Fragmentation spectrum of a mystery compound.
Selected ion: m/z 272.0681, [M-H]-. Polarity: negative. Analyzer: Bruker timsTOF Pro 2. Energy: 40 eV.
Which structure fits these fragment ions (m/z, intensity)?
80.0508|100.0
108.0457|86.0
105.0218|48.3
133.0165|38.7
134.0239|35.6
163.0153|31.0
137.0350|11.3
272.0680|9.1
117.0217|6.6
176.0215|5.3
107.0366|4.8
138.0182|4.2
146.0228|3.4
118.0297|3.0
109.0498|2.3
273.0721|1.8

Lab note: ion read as [M-H]-, so M = 272.0681 + 1.0073 = 273.0754 Da.
Filtering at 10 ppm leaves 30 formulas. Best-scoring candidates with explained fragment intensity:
C13H11N3O4 +1.5 ppm, 100%
C10H12FN3O5 -2.6 ppm, 100%
C8H12ClN7O2 +4.7 ppm, 98%
Candidate C13H11N3O4 preferred (+1.5 ppm, RDBE 10); candidates such as C10H12FN3O5 achieve the same coverage only with more heteroatom kinds.
Observed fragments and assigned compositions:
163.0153 C7H3N2O3-, loss of C6H7NO
137.0350 C6H5N2O2-, loss of C7H5NO2
134.0239 C7H4NO2-, loss of C6H6N2O2
133.0165 C7H3NO2-, loss of C6H7N2O2
108.0457 C6H6NO-, loss of C7H4N2O3
105.0218 C6H3NO-, loss of C7H7N2O3
80.0508 C5H6N-, loss of C8H4N2O4
Likely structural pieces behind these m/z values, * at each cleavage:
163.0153 *C(=O)Nc1ccc([N+](=O)[O-])cc1
137.0350 *Nc1ccc([N+](=O)[O-])cc1
134.0239 *C(=O)c1ccn(C)c(=O)c1
108.0457 *c1ccn(C)c(=O)c1
Final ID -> O=c1cc(C(=O)Nc2ccc([N+](=O)[O-])cc2)ccn1C | C13H11N3O4
